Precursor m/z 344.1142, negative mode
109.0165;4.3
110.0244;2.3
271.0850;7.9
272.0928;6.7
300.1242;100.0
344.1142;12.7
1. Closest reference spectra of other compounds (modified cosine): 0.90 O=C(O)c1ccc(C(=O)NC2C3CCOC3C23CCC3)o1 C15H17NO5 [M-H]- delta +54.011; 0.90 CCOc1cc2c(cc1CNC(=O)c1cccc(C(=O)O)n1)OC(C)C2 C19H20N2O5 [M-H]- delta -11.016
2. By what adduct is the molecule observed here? [M-H]-
3. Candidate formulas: C10H21ClFN5O5 (-0.1 ppm), C18H19NO6 (+0.7 ppm), C11H25ClN3O5P (-1.6 ppm), C12H20FN7S2 (+2.6 ppm); 33 CHNOPSFCl formulas within 5 ppm
4. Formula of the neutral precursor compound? C18H19NO6
5. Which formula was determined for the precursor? C18H18NO6-
6. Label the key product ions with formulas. 300.1242 C17H18NO4-; 272.0928 C15H14NO4-; 271.0850 C15H13NO4-; 109.0165 C5H3NO2-
7. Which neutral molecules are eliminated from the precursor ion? CO2 (carbon dioxide) to 300.1242
8. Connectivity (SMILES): C1(C)Cc2cc(OCC)c(CNC(=O)c3ccc(C(=O)O)o3)cc2O1
9. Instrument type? Orbitrap ID-X
10. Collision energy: 15% (normalized)
